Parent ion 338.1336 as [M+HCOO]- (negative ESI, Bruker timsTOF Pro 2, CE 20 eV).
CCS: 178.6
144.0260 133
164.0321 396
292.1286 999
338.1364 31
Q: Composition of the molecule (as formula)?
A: C12H18F3N3O2
Q: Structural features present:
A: lactam; urea; trifluoromethyl; prenyl
Q: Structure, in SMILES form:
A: CC(C)=CCNC(=O)NC1CC(=O)N(CC(F)(F)F)C1
